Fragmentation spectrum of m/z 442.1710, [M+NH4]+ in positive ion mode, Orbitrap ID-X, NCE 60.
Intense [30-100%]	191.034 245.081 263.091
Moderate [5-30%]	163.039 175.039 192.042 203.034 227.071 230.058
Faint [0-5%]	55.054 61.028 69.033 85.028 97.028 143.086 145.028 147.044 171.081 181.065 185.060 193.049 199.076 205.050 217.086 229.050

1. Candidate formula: C20H24O10
2. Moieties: phenol, alcohol, glycoside, benzene ring
3. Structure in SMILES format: CC(C)(OC1OC(CO)C(O)C(O)C1O)C1Cc2cc3ccc(=O)oc3c(O)c2O1
4. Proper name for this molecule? Isorutarin
5. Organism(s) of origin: Ruta graveolens, Ruta corsica, among others
